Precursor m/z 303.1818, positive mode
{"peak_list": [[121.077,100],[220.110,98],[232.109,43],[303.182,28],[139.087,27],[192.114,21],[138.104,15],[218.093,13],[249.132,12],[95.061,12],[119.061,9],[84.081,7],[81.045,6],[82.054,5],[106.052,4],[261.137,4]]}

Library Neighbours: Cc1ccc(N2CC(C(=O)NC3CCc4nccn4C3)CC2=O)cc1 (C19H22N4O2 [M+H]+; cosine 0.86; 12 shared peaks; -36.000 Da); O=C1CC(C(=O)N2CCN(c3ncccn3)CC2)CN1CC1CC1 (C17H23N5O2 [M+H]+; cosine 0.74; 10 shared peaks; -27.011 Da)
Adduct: [M+H]+
Candidate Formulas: C16H22N4O2 (+0.8 ppm), C11H25F3N4S (-2.2 ppm), C14H21F3N4 (+8.9 ppm); 17 CHNOPSFCl formulas within 10 ppm
Formula: C16H22N4O2
Precursor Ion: C16H23N4O2+
Smiles: N(C(=O)C1CC(=O)N(CC2CC2)C1)C1CCc2nccn2C1
Name: 1-(cyclopropylmethyl)-N-{5H,6H,7H,8H-imidazo[1,2-a]pyridin-6-yl}-5-oxopyrrolidine-3-carboxamide
Instrument: Bruker timsTOF Pro 2
Collision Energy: 40 eV
Ccs: 166.8
